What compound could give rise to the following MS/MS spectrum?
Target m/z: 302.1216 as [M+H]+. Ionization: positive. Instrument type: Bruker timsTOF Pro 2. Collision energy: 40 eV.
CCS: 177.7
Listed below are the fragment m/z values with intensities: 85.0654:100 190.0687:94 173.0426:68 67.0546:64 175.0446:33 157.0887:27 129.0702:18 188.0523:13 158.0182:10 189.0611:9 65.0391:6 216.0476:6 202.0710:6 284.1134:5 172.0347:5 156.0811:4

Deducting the [M+H]+ adduct from the precursor gives 302.1216 - 1.0073 = 301.1143 Da.
formula_candidates=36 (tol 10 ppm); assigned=C17H19NO2S; error=+2.2 ppm; rdbe=9
Main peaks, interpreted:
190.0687 C11H12NS+, loss of C6H8O2
188.0523 C11H10NS+, loss of C6H10O2
175.0446 C10H9NS+, loss of C7H11O2
173.0426 C11H9S+, loss of C6H11NO2
157.0887 C11H11N+, loss of C6H9O2S
85.0654 C5H9O+, loss of C12H11NOS
67.0546 C5H7+, loss of C12H13NO2S
Fragments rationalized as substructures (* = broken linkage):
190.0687 *Nc1cccc(-c2sccc2C)c1
188.0523 *Nc1cccc(-c2sccc2C)c1
175.0446 *Nc1cccc(-c2sccc2*)c1
173.0426 *c1cccc(-c2sccc2C)c1
These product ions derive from Cc1ccsc1-c1cccc(NC(=O)C2CCOCC2)c1, molecular formula C17H19NO2S.
